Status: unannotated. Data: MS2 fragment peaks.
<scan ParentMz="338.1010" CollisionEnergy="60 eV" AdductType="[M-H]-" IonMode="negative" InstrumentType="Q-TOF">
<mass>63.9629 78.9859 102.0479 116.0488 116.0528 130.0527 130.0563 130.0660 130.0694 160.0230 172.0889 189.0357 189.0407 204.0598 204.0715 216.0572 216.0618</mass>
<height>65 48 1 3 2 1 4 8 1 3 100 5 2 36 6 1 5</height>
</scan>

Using [M-H]-, the arithmetic 338.1010 + 1.0073 gives 339.1083 Da for M.
Only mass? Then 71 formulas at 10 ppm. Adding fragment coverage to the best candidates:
C15H21N3O2S2 +2.2 ppm, 98%
C14H23ClFNO3S +3.4 ppm, 93%
C13H23FNO4PS +3.9 ppm, 97%
C7H17F4N7O2S -5.2 ppm, 87%
C12H19F2N3O4S +5.4 ppm, 85%
Fragment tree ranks C15H21N3O2S2 first (+2.2 ppm, RDBE 7).
Major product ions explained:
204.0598 C10H10N3S-, loss of C5H10O2S
172.0889 C10H10N3-, loss of C5H10O2S2
78.9859 CH3O2S-, loss of C14H17N3S
63.9629 O2S-, loss of C15H20N3S
Everything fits CCc1ccc(-c2nnc(SCC(C)CS(C)(=O)=O)[nH]2)cc1, a C15H21N3O2S2 molecule.
